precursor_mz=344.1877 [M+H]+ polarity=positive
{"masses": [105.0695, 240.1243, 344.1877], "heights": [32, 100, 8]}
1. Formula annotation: C21H21N5
2. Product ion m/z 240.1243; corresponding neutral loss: C8H8
3. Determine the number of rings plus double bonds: 14
4. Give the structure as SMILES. CCc1ccc(Nc2ncnc3c2cnn3Cc2ccc(C)cc2)cc1
5. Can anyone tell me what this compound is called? N-(4-ethylphenyl)-1-(4-methylbenzyl)-1H-pyrazolo[3,4-d]pyrimidin-4-amine
6. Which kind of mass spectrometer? Orbitrap ID-X
7. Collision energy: 45% (normalized)
